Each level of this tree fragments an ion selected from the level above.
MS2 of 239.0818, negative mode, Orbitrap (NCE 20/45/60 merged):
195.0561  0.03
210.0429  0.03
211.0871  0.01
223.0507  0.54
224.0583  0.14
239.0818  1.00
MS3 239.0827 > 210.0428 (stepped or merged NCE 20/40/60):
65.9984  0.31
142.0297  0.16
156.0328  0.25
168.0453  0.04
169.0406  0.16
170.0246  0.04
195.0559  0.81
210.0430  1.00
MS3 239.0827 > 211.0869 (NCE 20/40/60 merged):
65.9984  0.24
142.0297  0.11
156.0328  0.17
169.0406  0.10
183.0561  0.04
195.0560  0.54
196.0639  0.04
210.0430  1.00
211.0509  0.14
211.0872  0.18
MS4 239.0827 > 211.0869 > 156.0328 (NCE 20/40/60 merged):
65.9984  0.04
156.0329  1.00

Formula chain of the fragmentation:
C14H11N2O2- -(C2H5)-> C12H6N2O2-
C14H11N2O2- -(CO)-> C13H11N2O-
Question: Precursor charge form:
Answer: [M-H]-
Question: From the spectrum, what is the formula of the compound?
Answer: C14H12N2O2
Question: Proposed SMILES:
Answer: CC(C)c1nc2c([nH]1)C(=O)C(=O)c1ccccc1-2
